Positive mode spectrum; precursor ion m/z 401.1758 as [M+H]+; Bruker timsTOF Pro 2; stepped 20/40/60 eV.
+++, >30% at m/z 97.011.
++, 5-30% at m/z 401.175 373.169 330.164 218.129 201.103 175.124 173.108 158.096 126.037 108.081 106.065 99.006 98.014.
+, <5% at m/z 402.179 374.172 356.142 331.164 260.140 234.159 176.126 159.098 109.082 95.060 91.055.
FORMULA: C19H24N6O2S
SMILES: CC(=O)N(Cc1ccsc1)C1CC12CCN(C(=O)C1(n3cnnn3)CC1)CC2
